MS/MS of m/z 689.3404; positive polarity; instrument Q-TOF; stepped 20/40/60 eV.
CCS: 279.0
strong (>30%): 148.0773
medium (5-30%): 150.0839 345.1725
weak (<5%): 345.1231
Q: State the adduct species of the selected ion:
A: [2M+H]+
Q: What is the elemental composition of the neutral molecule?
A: C18H24N4OS
Q: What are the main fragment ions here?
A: 148.0773 C9H10NO+
Q: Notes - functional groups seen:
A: amide, tertiary amine, aniline nitrogen, benzene ring, piperazine, thiazole
Q: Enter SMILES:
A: Cc1ncc(CN2CCN(C(=O)c3ccc(N(C)C)cc3)CC2)s1
